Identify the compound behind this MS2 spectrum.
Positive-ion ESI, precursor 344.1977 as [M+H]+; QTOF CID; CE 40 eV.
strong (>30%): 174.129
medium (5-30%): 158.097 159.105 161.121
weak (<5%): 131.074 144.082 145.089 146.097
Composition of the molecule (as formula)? C19H25N3O3. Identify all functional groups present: methoxy, aniline nitrogen, benzene ring. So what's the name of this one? 1-{[5-(3-methoxyoxolan-3-yl)-1,3,4-oxadiazol-2-yl]methyl}-7,8-dimethyl-1,2,3,4-tetrahydroquinoline. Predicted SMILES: COC1(c2nnc(CN3CCCc4ccc(C)c(C)c43)o2)CCOC1.
